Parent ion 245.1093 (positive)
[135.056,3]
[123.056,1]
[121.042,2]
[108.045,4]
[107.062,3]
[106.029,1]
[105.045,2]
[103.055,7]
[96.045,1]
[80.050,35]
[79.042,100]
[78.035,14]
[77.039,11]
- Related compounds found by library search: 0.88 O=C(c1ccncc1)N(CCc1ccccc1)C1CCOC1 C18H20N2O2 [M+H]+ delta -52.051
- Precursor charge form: [M+H]+
- Monoisotopic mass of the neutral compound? 244.1012
- State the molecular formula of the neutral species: C14H13FN2O
- Peak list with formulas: 108.045 C6H6NO+, 103.055 C8H7+, 80.050 C5H6N+
- Structure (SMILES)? O=C(NCCc1cccc(F)c1)c1cccnc1
- Instrument: Bruker timsTOF Pro 2
- Energy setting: 60 eV
- Collision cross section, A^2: 158.9
